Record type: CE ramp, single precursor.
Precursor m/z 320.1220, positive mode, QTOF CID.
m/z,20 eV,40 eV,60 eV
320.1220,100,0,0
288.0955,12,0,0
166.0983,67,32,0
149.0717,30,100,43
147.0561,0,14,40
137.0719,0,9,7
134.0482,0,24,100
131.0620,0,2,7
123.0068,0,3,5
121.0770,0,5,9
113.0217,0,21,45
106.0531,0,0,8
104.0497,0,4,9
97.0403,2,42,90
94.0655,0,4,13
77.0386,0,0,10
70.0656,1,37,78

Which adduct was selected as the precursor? [M+H]+. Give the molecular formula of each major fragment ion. 288.0955 C12H13F3N3O2+, 113.0217 C3H4F3O+, 94.0655 C6H8N+, 70.0656 C4H8N+. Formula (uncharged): C13H16F3N3O3. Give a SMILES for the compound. COC(CC(=O)N1CCCC1c1ccc(O)nn1)C(F)(F)F.
